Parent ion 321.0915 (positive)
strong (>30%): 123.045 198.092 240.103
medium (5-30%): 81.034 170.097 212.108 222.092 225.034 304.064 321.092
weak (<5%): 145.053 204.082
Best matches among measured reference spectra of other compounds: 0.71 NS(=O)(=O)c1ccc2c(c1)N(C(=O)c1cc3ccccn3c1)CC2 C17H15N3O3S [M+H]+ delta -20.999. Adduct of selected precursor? [M+H]+. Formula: C15H16N2O4S. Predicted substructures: amide; sulfonamide; benzene ring; furan. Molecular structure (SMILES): c1(C)oc(C)cc1C(=O)N1CCc2ccc(S(N)(=O)=O)cc21. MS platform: Bruker timsTOF Pro 2. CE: stepped 20/40/60 eV.
